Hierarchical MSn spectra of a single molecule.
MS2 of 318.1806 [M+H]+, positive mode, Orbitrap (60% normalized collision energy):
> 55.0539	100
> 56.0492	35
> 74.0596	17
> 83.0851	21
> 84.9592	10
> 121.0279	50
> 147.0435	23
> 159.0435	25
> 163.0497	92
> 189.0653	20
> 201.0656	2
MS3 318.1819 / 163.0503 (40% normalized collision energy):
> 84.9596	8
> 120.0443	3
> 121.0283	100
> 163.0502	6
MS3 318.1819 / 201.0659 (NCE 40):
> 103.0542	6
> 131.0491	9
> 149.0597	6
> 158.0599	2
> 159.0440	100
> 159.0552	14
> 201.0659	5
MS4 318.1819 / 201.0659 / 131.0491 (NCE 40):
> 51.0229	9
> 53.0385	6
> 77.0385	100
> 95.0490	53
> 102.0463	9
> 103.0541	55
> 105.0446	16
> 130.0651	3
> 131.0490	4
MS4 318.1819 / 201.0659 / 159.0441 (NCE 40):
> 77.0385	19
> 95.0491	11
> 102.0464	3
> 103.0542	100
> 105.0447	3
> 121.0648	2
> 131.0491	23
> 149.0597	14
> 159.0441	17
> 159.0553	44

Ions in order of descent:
C17H24N3O3+, minus C9H17NO gives C8H7N2O2+
C17H24N3O3+, minus C6H15NO gives C11H9N2O2+, minus C2H2N2O gives C9H7O+
C17H24N3O3+, minus C6H15NO gives C11H9N2O2+, minus CH2N2 gives C10H7O2+
FORMULA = C17H23N3O3
SMILES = OC(CNC1CCCCC1)COc1ccc(-c2nnco2)cc1
